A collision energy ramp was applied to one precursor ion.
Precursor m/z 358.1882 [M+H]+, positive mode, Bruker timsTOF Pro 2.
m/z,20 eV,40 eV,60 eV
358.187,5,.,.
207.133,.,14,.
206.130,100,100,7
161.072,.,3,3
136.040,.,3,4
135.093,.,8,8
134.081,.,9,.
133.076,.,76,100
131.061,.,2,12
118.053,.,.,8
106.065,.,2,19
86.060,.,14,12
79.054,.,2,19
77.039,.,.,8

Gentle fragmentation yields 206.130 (C11H16N3O+) as the main ion, while stronger fragmentation makes 133.076 (C8H9N2+) the main ion.
Fragments: 206.130 C11H16N3O+; 133.076 C8H9N2+; 131.061 C8H7N2+; 106.065 C7H8N+; 86.060 C4H8NO+
Formula: C18H23N5O3
Smiles: COc1ncccc1C(=O)NC1CCCc2cn(CC(=O)N(C)C)nc21
